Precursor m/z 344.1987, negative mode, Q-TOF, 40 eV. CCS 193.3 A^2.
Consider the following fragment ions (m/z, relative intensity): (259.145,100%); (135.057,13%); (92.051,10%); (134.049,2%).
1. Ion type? [M-H]-
2. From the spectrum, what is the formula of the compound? C19H27N3O3
3. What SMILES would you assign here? CC(C)NC(=O)Nc1cccc(C(=O)NC2(C)CCOC2C2CC2)c1
4. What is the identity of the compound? N-(2-cyclopropyl-3-methyloxolan-3-yl)-3-{[(propan-2-yl)carbamoyl]amino}benzamide
